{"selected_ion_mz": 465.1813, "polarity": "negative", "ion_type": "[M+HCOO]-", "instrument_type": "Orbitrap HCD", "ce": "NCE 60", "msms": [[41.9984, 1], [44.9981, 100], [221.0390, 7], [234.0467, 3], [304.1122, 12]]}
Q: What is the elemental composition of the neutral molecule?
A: C20H28N4O4S
Q: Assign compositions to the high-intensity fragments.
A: 304.1122 C15H18N3O2S-; 221.0390 C10H9N2O2S-
Q: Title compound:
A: 1-(3-METHOXYPROPYL)-3-[1-(4-METHYL-1,1-DIOXIDO-5-PHENYL-3-ISOTHIAZOLYL)-4-PIPERIDINYL]UREA
Q: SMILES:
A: COCCCNC(=O)NC1CCN(C2=NS(=O)(=O)C(c3ccccc3)=C2C)CC1
